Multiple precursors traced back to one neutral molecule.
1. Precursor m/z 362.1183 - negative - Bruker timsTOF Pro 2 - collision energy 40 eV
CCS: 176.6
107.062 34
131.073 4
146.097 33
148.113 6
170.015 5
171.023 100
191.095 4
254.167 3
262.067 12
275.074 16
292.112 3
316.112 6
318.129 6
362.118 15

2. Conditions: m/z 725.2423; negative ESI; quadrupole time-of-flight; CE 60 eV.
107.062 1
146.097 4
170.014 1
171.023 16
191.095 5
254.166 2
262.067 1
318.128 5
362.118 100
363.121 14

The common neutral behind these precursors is 363.1256 from 362.1183 as [M-H]-; 363.1248 from 725.2423 as [2M-H]-.
{"formula": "C17H21N3O4S", "fragments": "from the [2M-H]- precursor, 362.118 C17H20N3O4S-, 318.128 C16H20N3O2S-, 171.023 C6H7N2O2S-, 146.097 C10H12N-", "smiles": "c1(NS(=O)(=O)c2cnc3n2CCC3)ccc(CC(CC)C(=O)O)cc1"}
